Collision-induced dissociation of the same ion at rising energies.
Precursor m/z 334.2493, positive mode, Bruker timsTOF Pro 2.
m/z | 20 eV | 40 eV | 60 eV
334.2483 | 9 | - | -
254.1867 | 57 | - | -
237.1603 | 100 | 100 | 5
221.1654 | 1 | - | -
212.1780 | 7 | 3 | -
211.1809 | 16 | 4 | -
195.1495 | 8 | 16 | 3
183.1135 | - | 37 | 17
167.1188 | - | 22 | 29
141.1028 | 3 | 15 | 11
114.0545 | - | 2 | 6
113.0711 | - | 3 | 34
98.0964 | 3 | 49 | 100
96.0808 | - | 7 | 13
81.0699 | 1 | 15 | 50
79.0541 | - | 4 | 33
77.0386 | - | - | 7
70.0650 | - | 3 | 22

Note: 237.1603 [C13H21N2O2+] is the top peak at low CE, replaced by 98.0964 [C6H12N+] once the energy is high.
ADDUCT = [M+H]+
FRAGMENTS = 254.1867 C13H24N3O2+; 237.1603 C13H21N2O2+; 211.1809 C12H23N2O+; 195.1495 C11H19N2O+; 183.1135 C9H15N2O2+; 167.1188 C9H15N2O+; 141.1028 C7H13N2O+; 113.0711 C5H9N2O+
FORMULA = C19H31N3O2
SMILES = O=C(NC1C=CCCC1)N1CCCC(N(C(C)=O)C2CCC2)CC1
NAME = 4-(N-cyclobutylacetamido)-N-(cyclohex-2-en-1-yl)azepane-1-carboxamide
